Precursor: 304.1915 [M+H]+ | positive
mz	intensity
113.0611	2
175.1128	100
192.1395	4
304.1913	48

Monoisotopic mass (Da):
303.1834
Possible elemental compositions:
C15H26FNO4 (-1.2 ppm), C18H25NO3 (+2.6 ppm), C12H26N5O2P (+6.0 ppm), C13H25F4NO2 (+6.9 ppm); 12 CHNOPSFCl formulas within 10 ppm
Candidate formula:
C18H25NO3
Interpreted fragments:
192.1395 C12H18NO+, 175.1128 C12H15O+
Functional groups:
amide; methoxy; benzene ring
Structure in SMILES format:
COc1ccc2c(c1)CCCC2CNC(=O)C1CCCOC1
What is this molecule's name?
N-[(6-methoxy-1,2,3,4-tetrahydronaphthalen-1-yl)methyl]oxane-3-carboxamide
MS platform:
Bruker timsTOF Pro 2
CE:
20 eV
Collision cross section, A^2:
172.8
